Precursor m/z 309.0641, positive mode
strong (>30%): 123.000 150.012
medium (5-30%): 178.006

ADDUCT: [M+H]+
CANDIDATE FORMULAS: C8H16F3N2O3PS (-1.0 ppm), C14H13ClN2O4 (+1.4 ppm), C13H13F4O2P (-6.8 ppm); 78 CHNOPSFCl formulas within 10 ppm
FORMULA: C14H13ClN2O4
SMILES: O=C(O)C1CN(C(=O)c2cc3cc(Cl)ccc3[nH]2)CCO1
INSTRUMENT: Bruker timsTOF Pro 2
COLLISION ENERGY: 60 eV
CCS: 167.2
